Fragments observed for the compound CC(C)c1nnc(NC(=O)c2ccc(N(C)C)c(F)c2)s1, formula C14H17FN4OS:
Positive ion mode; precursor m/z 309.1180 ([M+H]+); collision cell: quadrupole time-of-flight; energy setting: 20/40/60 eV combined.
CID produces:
n	m/e	abundance	label
1	77.039	4	C6H5+
2	91.054	4
3	97.045	5	C6H6F+
4	109.045	6	C7H6F+
5	110.050	4
6	123.048	10	C7H6FN+
7	124.055	6	C7H7FN+
8	138.072	11	C8H9FN+
9	152.051	28	C8H7FNO+
10	166.067	100	C9H9FNO+
11	293.087	4	C13H14FN4OS+
12	309.118	36	C14H18FN4OS+
